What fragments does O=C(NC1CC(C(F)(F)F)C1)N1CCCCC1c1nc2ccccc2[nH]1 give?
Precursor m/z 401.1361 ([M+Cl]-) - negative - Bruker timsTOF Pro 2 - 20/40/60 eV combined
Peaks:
365.159  41% C18H20F3N4O-
200.119  100% C12H14N3-
117.045  8% C7H5N2-
Collision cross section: 273.0
